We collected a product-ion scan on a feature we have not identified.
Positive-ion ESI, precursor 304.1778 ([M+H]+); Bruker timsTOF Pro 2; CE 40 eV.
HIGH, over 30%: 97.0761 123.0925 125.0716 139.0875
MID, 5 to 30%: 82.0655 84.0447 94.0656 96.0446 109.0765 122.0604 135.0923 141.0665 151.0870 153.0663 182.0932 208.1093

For [M+H]+ the neutral molecule weighs 304.1778 - 1.0073 = 303.1705.
Q: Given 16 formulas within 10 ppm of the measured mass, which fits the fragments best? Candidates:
C12H22FN5O3 -0.5 ppm, 95%
C13H26N3O3P -2.2 ppm, 95%
C15H21N5O2 +3.3 ppm, 100%
C12H25N5O2S -7.8 ppm, 95%
We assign C15H21N5O2, which fits the MS/MS peaks best (+3.3 ppm; RDBE = 8).
Main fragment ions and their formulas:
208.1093 C10H14N3O2+, loss of C5H8N2
153.0663 C7H9N2O2+, loss of C8H13N3
141.0665 C6H9N2O2+, loss of C9H13N3
135.0923 C8H11N2+, loss of C7H11N3O2
125.0716 C6H9N2O+, loss of C9H13N3O
123.0925 C7H11N2+, loss of C8H11N3O2
109.0765 C6H9N2+, loss of C9H13N3O2
97.0761 C5H9N2+, loss of C10H13N3O2
94.0656 C6H8N+, loss of C9H14N4O2
Rough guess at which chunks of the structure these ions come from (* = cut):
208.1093 *C1CN(Cc2cc(=O)n(C)c(=O)n2C)C1
153.0663 *Cc1cc(=O)n(C)c(=O)n1C
141.0665 *c1cc(=O)n(C)c(=O)n1C
135.0923 *CC(C*)n1nc(C)cc1C
Conclusion: 6-{[3-(3,5-dimethyl-1H-pyrazol-1-yl)azetidin-1-yl]methyl}-1,3-dimethyl-1,2,3,4-tetrahydropyrimidine-2,4-dione, C15H21N5O2, Cc1cc(C)n(C2CN(Cc3cc(=O)n(C)c(=O)n3C)C2)n1.
